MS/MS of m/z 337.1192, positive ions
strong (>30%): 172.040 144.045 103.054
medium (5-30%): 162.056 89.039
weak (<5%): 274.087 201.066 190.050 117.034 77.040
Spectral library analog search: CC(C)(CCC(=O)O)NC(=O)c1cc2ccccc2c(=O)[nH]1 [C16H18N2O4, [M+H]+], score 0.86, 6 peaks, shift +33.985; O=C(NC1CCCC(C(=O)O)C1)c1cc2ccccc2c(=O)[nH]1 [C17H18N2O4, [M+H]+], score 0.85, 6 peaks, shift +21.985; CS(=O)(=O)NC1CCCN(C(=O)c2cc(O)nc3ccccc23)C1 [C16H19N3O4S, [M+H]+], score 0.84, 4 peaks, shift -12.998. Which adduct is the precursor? [M+H]+. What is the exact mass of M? 336.1110. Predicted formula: C19H16N2O4. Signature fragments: 77.040 = phenyl. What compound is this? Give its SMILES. O=C(NCC(C(=O)O)c1ccccc1)c1cc2ccccc2c(=O)[nH]1. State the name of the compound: 3-[(1-oxo-1,2-dihydroisoquinolin-3-yl)formamido]-2-phenylpropanoic acid. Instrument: Bruker timsTOF Pro 2. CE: 40 eV. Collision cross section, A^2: 177.7.
